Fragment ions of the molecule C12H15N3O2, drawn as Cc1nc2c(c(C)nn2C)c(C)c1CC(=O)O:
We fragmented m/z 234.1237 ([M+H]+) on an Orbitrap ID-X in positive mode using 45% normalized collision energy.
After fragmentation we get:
high [> 30 %]: [174.1025 [C10H12N3+] / 175.1103 [C10H13N3+] / 188.1181 [C11H14N3+] / 189.1258 [C11H15N3+] / 234.1234 [C12H16N3O2+]]
mid [5–30 %]: [160.0868 [C9H10N3+] / 216.1131 [C12H14N3O+]]
low [≤ 5 %]: [146.0964 / 147.0917 / 148.0994 / 160.1121]
